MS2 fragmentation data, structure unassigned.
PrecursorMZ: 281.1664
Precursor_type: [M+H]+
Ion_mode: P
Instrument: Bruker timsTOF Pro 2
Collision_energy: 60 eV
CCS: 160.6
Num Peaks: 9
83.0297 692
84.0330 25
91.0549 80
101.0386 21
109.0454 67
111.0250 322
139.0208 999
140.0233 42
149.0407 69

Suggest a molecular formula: C15H21FN2O2. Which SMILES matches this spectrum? CCOc1c(F)cccc1C(=O)N1CCCC(NC)C1.
